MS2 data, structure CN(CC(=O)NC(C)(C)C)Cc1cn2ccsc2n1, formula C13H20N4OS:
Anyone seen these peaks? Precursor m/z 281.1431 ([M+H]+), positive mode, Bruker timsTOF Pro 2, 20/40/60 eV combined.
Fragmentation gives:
m/z 137.0177  100 = C6H5N2S+ | 111.0021  22 | 180.0598  16 = C8H10N3S+ | 281.1441  12 = C13H21N4OS+ | 208.0545  5 = C9H10N3OS+.
